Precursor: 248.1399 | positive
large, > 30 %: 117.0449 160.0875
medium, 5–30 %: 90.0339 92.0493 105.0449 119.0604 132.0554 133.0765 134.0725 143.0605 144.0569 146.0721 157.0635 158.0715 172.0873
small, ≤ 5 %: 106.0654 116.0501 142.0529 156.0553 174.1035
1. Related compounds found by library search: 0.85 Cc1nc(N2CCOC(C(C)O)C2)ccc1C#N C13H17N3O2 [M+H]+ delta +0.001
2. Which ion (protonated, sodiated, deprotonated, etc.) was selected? [M+H]+
3. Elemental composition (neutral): C13H17N3O2
4. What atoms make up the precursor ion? C13H18N3O2+
5. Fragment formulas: 160.0875 C9H10N3+; 146.0721 C8H8N3+; 134.0725 C7H8N3+; 133.0765 C8H9N2+; 117.0449 C7H5N2+
6. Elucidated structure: COCC1CN(c2nc(C#N)ccc2C)CCO1
7. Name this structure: 6-[2-(methoxymethyl)morpholin-4-yl]-5-methylpyridine-2-carbonitrile
8. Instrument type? Bruker timsTOF Pro 2
9. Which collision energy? 40 eV
10. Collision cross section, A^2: 150.2
